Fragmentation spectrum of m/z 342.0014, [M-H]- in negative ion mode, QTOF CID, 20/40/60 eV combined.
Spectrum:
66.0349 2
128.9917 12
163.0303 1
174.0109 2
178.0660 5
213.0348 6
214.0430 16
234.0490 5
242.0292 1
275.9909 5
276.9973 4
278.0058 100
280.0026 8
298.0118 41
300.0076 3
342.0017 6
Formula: C14H11ClFNO4S
Smiles: O=C(O)Cc1cccc(NS(=O)(=O)c2cc(Cl)ccc2F)c1
